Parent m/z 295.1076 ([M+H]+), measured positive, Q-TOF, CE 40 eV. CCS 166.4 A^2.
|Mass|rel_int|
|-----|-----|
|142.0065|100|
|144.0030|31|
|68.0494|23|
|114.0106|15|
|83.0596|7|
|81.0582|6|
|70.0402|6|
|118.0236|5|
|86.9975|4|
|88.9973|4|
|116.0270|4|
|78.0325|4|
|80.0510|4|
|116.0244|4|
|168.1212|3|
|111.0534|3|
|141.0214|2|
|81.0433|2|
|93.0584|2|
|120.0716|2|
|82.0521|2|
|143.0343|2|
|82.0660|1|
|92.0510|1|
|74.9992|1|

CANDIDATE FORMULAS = C15H16F2N2S (+0.3 ppm), C12H15ClN6O (+2.5 ppm), C12H14F4N2O2 (+4.0 ppm), C6H17ClF2N6O3 (-5.3 ppm); 40 CHNOPSFCl formulas within 10 ppm
FORMULA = C12H15ClN6O
GROUPS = amide, secondary amine, pyrrolidine, aryl chloride
SMILES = Cn1cc(Cl)cc1C(=O)NC1CNCC1n1ccnn1
